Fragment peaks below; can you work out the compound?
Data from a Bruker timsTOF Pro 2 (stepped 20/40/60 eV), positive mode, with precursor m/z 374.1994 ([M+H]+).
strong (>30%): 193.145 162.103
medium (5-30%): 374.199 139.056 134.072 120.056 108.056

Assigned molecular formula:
C19H24FN5O2
Annotated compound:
3-[(3-fluoro-4-methoxyphenyl)methyl]-1-methyl-1-[1-(pyridazin-3-yl)piperidin-3-yl]urea
Elucidated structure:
c1cc(OC)c(F)cc1CNC(=O)N(C)C1CCCN(c2cccnn2)C1
